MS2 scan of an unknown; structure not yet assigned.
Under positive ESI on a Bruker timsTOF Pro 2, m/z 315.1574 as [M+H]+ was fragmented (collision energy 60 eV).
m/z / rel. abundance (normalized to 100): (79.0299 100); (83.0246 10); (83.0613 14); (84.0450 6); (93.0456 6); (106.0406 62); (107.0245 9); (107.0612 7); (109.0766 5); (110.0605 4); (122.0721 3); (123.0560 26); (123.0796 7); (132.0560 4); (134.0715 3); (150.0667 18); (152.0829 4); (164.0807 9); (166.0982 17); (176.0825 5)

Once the [M+H]+ adduct is accounted for, M = 315.1574 - 1.0073 = 314.1501 Da.
Accurate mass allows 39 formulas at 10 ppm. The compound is C15H18N6O2 (+3.2 ppm, 10 rings plus double bonds).
Fragments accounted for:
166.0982 C8H12N3O+, loss of C7H7N3O
150.0667 C7H8N3O+, loss of C8H11N3O
123.0560 C6H7N2O+, loss of C9H12N4O
106.0406 C5H4N3+, loss of C10H15N3O2
79.0299 C4H3N2+, loss of C11H16N4O2
Substructures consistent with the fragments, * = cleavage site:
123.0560 *c1nc(C)cc(OC)n1
79.0299 *c1cnccn1
Here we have 4-methoxy-6-methyl-2-[4-(pyrazine-2-carbonyl)piperazin-1-yl]pyrimidine, C15H18N6O2, whose SMILES is COc1cc(C)nc(N2CCN(C(=O)c3cnccn3)CC2)n1.
